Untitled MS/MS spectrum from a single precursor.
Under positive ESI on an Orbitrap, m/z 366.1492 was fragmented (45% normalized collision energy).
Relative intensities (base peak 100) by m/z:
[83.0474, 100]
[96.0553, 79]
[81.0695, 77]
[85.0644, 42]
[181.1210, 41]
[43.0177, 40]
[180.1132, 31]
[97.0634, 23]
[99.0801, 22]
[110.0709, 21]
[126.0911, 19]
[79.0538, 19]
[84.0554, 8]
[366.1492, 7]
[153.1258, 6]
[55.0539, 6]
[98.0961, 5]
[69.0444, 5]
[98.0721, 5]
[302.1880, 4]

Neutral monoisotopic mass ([M+H]+): 366.1492 - 1.0073 = 365.1419 Da
Of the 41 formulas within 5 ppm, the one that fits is C17H23N3O4S (+2.7 ppm, RDBE 8).
MS2 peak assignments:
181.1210 C9H15N3O+, loss of C8H9O3S
96.0553 C4H6N3+, loss of C13H18O4S
85.0644 C5H9O+, loss of C12H15N3O3S
83.0474 C3H5N3+, loss of C14H19O4S
81.0695 C6H9+, loss of C11H15N3O4S
Fragment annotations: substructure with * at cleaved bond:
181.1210 *Nc1cnn(CC2CCCCO2)c1
96.0553 *Cn1cc(N*)cn1
85.0644 *C1CCCCO1
83.0474 *Nc1cnn(*)c1
Result: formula C17H23N3O4S, SMILES O=S(=O)(CCOc1ccccc1)Nc1cnn(CC2CCCCO2)c1
